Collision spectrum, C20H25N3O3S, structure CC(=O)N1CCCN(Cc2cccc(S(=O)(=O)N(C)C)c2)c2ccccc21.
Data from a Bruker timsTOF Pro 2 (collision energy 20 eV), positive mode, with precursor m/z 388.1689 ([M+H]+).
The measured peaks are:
30-100%: 346.1588 [C18H24N3O2S+]	388.1695 [C20H26N3O3S+] | 5-30%: 148.1001 [C9H12N2+]	190.1110 [C11H14N2O+]	237.1395 [C16H17N2+] | 0-5%: 147.0921 [C9H11N2+]	198.0586 [C9H12NO2S+]	279.1500 [C18H19N2O+]	343.1111 [C18H19N2O3S+]
